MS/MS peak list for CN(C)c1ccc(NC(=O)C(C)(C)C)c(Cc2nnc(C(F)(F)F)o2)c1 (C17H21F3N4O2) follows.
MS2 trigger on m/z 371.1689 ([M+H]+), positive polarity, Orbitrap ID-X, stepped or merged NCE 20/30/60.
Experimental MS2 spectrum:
> 30 %: [57.070 [C4H9+],371.169 [C17H22F3N4O2+]]
5–30 %: [136.099 [C8H12N2+],160.086,287.111 [C12H14F3N4O+],353.158 [C17H20F3N4O+]]
≤ 5 %: [174.102 [C10H12N3+],175.110 [C10H13N3+],285.095 [C12H12F3N4O+],286.103,297.096 [C13H12F3N4O+]]
